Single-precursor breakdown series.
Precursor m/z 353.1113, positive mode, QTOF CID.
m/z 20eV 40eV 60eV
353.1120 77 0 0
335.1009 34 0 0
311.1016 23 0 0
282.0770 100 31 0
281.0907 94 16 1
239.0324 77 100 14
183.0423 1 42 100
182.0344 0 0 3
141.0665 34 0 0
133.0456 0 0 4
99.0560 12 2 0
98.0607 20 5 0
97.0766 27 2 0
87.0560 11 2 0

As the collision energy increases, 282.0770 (C14H11F3NO2+) gives way to 183.0423 (C10H6F3+) as the dominant ion.
Give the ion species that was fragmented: [M+H]+. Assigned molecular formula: C17H15F3N2O3. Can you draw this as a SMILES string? c1cc(-c2ccc(C(=O)N3CCNC(=O)CC3)o2)cc(C(F)(F)F)c1.
